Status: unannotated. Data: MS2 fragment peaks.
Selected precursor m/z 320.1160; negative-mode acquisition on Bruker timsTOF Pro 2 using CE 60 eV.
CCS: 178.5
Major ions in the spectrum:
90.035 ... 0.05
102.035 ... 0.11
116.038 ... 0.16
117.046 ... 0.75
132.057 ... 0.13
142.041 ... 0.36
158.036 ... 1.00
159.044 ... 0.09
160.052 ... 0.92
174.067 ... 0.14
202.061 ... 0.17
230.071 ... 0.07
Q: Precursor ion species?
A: [M-H]-
Q: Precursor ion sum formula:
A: C17H14N5O2-
Q: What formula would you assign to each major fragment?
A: 160.052 C8H6N3O-; 158.036 C8H4N3O-; 117.046 C7H5N2-
Q: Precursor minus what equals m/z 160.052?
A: C9H8N2O
Q: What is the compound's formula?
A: C17H15N5O2
Q: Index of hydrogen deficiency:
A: 13
Q: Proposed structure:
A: Cc1ccc(-c2n[nH]c(NC(=O)c3cccc4cn[nH]c34)c2C)o1
